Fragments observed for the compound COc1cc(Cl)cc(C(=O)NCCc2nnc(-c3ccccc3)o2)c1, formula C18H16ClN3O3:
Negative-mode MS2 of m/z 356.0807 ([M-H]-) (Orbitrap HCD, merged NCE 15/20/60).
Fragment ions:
Intense (> 30 %): 184.0164 | Moderate (5–30 %): 41.9983,117.0460,159.0558,356.0801
